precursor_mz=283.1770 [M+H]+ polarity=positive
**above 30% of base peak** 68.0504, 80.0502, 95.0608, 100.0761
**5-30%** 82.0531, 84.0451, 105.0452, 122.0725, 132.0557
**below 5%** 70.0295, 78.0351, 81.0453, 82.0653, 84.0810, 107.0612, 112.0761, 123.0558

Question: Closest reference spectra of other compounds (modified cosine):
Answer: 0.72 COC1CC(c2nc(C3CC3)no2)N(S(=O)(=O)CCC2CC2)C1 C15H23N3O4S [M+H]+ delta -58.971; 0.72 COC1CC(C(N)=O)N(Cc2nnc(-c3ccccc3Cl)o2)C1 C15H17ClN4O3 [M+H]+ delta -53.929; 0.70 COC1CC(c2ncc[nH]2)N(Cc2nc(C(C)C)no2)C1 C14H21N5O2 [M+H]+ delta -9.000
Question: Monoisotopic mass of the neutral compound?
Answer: 282.1692
Question: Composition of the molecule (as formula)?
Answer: C13H22N4O3
Question: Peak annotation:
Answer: 122.0725 C6H8N3+; 100.0761 C5H10NO+; 95.0608 C5H7N2+; 80.0502 C5H6N+; 68.0504 C4H6N+
Question: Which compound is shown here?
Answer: (2S,4S)-1-[(5-tert-butyl-1,2,4-oxadiazol-3-yl)methyl]-4-methoxypyrrolidine-2-carboxamide
Question: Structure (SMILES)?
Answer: COC1CC(C(N)=O)N(Cc2noc(C(C)(C)C)n2)C1
Question: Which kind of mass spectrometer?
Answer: Bruker timsTOF Pro 2
Question: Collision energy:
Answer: 60 eV
